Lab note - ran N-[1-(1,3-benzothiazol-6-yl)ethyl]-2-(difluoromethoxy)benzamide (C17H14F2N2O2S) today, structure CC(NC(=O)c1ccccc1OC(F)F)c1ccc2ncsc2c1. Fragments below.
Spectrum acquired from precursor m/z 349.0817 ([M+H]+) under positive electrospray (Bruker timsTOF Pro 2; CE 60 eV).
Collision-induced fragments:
130.0652; 9 | 135.0160; 24 | 136.0222; 30 | 162.0378; 100 | 163.0346; 92 | 174.0253; 24 | 177.0489; 27 | 189.0491; 17
Ion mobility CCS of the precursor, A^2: 180.8
